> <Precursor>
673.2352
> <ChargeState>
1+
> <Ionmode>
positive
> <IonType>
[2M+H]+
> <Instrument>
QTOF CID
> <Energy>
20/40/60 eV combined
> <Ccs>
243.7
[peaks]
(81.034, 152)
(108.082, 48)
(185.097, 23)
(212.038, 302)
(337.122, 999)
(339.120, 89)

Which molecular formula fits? C16H20N2O4S
Interpreted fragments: 212.038 C9H10NO3S+, 108.082 C7H10N+, 81.034 C5H5O+
Suggested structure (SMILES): CCN(Cc1ccoc1)C(=O)c1cc(C)c(C)c(S(N)(=O)=O)c1
